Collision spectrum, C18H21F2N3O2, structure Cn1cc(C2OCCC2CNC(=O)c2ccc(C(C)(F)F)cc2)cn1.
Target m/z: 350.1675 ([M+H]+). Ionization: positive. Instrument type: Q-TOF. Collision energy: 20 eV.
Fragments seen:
strong (>30%): 153.103 165.103
medium (5-30%): 83.050 169.047 268.115
weak (<5%): 147.092 350.168
Collision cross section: 190.4
